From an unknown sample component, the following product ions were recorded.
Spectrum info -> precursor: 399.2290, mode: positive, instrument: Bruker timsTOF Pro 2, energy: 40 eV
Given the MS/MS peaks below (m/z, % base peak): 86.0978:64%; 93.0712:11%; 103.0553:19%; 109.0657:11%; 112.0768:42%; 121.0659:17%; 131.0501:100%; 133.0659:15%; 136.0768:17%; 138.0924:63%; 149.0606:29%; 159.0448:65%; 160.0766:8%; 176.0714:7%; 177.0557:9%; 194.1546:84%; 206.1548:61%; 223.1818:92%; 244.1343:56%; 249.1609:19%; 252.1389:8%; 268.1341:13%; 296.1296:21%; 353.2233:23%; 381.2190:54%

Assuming [M+H]+, what neutral mass results? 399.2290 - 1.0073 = 398.2217 Da.
Q: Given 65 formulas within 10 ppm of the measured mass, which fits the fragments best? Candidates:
C16H30N8O2S +1.2 ppm, 99%
C23H30N2O4 +2.9 ppm, 100%
C21H27FN6O -3.3 ppm, 99%
C17H31N6O3P +5.5 ppm, 100%
Tied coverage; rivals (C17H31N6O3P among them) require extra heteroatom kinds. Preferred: C23H30N2O4, +2.9 ppm, RDBE 10.
Fragment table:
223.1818 C13H23N2O+, loss of C10H8O3
194.1546 C12H20NO+, loss of C11H11NO3
159.0448 C10H7O2+, loss of C13H24N2O2
131.0501 C9H7O+, loss of C14H24N2O3
86.0978 C5H12N+, loss of C18H19NO4
It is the C23H30N2O4 compound drawn as O=C(O)c1ccccc1CCC(=O)N1CCC2(CC1)CC2C(=O)N1CCCCC1.
Stereo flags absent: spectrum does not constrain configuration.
